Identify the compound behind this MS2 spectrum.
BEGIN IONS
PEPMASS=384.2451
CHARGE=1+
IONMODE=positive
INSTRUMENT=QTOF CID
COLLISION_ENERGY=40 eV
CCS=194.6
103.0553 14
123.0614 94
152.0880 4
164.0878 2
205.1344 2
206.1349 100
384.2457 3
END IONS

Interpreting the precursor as [M+H]+ gives M = 384.2451 - 1.0073, i.e. 383.2378 Da.
Mass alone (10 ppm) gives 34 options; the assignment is C23H30FN3O, error +1.4 ppm, RDBE 10.
Fragment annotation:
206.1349 C13H17FN+, loss of C10H14N2O
152.0880 C9H11FN+, loss of C14H20N2O
123.0614 C8H8F+, loss of C15H23N3O
Structural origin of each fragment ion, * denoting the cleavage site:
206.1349 *C1CCN(CCc2ccc(F)cc2)CC1
123.0614 *CCc1ccc(F)cc1
All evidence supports C23H30FN3O with the connectivity Fc1ccc(CCN2CCC(Nc3ccc(CC(=O)N(C)C)cc3)CC2)cc1.
